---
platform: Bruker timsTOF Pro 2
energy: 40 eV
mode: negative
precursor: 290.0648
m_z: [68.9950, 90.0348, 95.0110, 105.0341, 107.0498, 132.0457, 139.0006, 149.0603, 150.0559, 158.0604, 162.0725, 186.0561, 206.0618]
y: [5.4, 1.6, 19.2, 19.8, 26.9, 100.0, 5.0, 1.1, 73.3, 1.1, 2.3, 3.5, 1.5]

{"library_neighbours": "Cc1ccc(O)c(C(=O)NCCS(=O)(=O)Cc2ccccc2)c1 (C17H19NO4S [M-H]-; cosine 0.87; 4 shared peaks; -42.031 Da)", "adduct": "[M-H]-", "formula": "C12H12F3NO4", "fragments": "186.0561 C11H8NO2-, 150.0559 C8H8NO2-, 132.0457 C8H6NO-, 107.0498 C7H7O-, 105.0341 C7H5O-, 95.0110 C3H2F3-, 68.9950 CF3-", "rdbe": "6", "name": "4,4,4-trifluoro-3-[(2-hydroxy-4-methylphenyl)formamido]butanoic acid", "smiles": "Cc1ccc(C(=O)NC(CC(=O)O)C(F)(F)F)c(O)c1"}
